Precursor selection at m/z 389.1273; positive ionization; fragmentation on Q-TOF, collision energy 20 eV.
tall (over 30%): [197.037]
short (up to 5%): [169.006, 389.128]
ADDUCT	[M+H]+
FORMULA	C20H21ClN2O4
SMILES	CNC(=O)C1CN(Cc2cc(Cl)c3c(c2)OCCCO3)c2ccccc2O1
